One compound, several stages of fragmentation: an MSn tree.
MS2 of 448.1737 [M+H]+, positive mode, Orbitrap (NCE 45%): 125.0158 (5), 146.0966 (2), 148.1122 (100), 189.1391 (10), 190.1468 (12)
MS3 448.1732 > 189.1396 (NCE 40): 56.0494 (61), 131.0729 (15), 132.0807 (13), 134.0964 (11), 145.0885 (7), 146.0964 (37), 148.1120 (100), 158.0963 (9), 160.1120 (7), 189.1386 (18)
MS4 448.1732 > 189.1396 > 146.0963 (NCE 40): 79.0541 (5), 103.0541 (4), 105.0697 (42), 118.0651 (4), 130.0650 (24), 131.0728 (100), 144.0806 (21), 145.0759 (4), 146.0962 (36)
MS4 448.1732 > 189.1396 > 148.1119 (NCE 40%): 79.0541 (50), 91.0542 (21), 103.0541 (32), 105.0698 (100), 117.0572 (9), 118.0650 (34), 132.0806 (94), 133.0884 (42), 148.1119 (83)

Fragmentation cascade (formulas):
C22H30N3O3S2+ -(C10H13NO3S2)-> C12H17N2+ -(C2H5N)-> C10H12N+
C22H30N3O3S2+ -(C10H13NO3S2)-> C12H17N2+ -(C2H3N)-> C10H14N+
{"formula": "C22H29N3O3S2", "smiles": "CCC(=O)N1CCc2sc(S(=O)(=O)N3CCN(c4cc(C)ccc4C)CC3)cc2C1", "name": "1-(2-{[4-(2,5-DIMETHYLPHENYL)PIPERAZIN-1-YL]SULFONYL}-4H,5H,6H,7H-THIENO[3,2-C]PYRIDIN-5-YL)PROPAN-1-ONE"}
